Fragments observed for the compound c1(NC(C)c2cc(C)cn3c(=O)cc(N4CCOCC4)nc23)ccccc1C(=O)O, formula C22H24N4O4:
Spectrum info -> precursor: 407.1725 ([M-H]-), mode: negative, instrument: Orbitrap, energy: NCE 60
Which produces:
209.1077	100
92.0503	58	C6H6N-
131.0612	44	C8H7N2-
200.0823	38	C11H10N3O-
177.0665	26
214.0979	23	C12H12N3O-
194.0843	22
202.0979	19	C11H12N3O-
91.0425	18	C6H5N-
175.0509	17
226.0978	16	C13H12N3O-
159.0561	15	C9H7N2O-
